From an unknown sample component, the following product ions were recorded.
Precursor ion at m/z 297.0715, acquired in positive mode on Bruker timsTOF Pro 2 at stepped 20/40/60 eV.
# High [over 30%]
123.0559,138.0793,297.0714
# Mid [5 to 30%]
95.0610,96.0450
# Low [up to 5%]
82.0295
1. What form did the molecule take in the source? [M+H]+
2. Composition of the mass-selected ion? C13H14FN2O3S+
3. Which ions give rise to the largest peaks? 138.0793 C7H10N2O+
4. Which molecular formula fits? C13H13FN2O3S
5. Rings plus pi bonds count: 8
6. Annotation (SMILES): COc1ccc(NS(=O)(=O)c2ccc(F)cc2)c(C)n1
